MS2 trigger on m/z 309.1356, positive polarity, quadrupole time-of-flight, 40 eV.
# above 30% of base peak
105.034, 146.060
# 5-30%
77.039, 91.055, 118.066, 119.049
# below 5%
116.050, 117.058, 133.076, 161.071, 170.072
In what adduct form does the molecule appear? [M+H]+. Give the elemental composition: C17H16N4O2. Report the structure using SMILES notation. Cc1cccc(C(N)=O)c1NCc1noc(-c2ccccc2)n1.
